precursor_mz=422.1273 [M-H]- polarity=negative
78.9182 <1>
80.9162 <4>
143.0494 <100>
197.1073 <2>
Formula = C23H22ClN3O3
Smiles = c1(C)c(Cl)cccc1NC(=O)CC(C)=NNC(=O)COc1ccc2ccccc2c1
Instrument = Orbitrap ID-X
Collision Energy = NCE 60%
